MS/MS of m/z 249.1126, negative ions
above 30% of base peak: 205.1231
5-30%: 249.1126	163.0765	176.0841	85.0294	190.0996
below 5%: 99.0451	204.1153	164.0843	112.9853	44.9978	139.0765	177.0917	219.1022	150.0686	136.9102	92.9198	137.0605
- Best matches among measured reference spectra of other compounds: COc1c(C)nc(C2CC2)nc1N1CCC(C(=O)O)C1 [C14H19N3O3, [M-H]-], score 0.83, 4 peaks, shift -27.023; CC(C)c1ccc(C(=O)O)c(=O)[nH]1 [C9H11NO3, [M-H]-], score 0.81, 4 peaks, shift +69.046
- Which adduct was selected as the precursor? [M-H]-
- Uncharged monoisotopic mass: 250.1205
- Which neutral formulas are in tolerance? C9H19ClN4O2 (+0.9 ppm), C8H19N4O3P (+1.6 ppm), C12H20F2OS (-1.7 ppm), C14H18O4 (-2.5 ppm); 6 CHNOPSFCl formulas within 5 ppm
- Predicted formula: C14H18O4
- Major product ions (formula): 205.1231 C13H17O2-; 190.0996 C12H14O2-; 176.0841 C11H12O2-; 163.0765 C10H11O2-; 85.0294 C4H5O2-
- SMILES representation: Cc1c(C)c2c(c(C)c1O)CCC(C)(C(=O)O)O2
- Name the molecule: Trolox
- MS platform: Orbitrap ID-X
- Energy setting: NCE 30
